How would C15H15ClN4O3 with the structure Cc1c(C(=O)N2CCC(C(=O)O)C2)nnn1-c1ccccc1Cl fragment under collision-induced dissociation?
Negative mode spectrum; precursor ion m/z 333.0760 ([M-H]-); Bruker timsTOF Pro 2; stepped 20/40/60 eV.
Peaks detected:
strong (>30%): 333.078 [C15H14ClN4O3-]
medium (5-30%): 107.059 112.040 [C5H6NO2-] 191.036 206.025 261.077 [C15H9N4O-]
weak (<5%): 164.027
